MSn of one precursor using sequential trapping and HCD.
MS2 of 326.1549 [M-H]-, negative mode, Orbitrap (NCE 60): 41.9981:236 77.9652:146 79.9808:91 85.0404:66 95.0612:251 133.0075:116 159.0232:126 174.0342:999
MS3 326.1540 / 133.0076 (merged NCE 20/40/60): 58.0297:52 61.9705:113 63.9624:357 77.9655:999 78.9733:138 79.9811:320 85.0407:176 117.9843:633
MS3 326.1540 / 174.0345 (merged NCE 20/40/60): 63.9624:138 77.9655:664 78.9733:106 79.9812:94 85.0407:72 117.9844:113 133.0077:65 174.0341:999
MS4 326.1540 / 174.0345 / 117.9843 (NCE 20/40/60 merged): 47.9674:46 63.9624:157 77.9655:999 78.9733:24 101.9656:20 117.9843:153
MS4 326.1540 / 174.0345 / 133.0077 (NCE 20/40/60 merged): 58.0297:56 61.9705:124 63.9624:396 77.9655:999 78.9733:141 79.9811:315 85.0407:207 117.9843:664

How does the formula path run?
C15H24N3O3S-, minus C10H16O gives C5H8N3O2S-, minus C2H3N gives C3H5N2O2S-
Q: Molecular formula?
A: C15H25N3O3S
Q: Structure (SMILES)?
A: Cc1nn(C)cc1S(=O)(=O)NC(=O)CC1CCC(C)(C)CC1
